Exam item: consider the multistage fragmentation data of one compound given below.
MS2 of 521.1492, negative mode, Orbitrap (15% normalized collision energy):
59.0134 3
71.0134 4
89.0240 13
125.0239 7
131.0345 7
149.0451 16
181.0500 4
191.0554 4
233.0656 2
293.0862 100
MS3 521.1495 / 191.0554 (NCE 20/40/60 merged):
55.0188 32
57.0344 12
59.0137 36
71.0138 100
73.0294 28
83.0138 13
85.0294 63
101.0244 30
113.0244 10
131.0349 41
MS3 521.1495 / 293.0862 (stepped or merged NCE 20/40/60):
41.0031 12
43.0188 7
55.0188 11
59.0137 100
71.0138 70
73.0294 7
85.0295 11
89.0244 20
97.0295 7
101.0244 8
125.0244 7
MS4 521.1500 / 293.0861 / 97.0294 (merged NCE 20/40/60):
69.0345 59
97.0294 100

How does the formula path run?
C21H29O15-, minus C14H18O9 gives C7H11O6-
C21H29O15-, minus C10H12O6 gives C11H17O9-, minus C6H12O7 gives C5H5O2-
How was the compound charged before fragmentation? [M+HCOO]-. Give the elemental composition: C20H28O13. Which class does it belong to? Carbohydrates and carbohydrate conjugates. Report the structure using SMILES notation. COC(=O)c1ccc(OC)cc1OC1OC(COC2OCC(O)C(O)C2O)C(O)C(O)C1O. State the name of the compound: Primeverin.
